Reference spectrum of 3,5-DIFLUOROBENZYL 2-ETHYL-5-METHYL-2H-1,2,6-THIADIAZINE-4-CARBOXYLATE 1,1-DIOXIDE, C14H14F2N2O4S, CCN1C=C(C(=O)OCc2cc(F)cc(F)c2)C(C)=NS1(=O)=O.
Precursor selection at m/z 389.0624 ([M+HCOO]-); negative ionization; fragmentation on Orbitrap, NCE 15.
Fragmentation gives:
44.9976,0.16
77.9649,0.03
343.0565,1.00
345.0725,0.09
